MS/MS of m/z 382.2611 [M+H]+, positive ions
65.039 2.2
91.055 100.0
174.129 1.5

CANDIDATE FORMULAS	C19H32FN5O2 (-0.5 ppm), C22H31N5O (+2.5 ppm), C17H37FN3O3P (-4.8 ppm), C19H41ClNO2P (-6.6 ppm), C15H36N5O4P (+8.7 ppm); 24 CHNOPSFCl formulas within 10 ppm
FORMULA	C22H31N5O
SMILES	CCn1cc(C2NC(=O)CCC2NC2CCN(Cc3ccccc3)CC2)cn1
NAME	(5R,6S)-5-[(1-benzylpiperidin-4-yl)amino]-6-(1-ethyl-1H-pyrazol-4-yl)piperidin-2-one
INSTRUMENT	Bruker timsTOF Pro 2
COLLISION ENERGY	60 eV
CCS	195.1
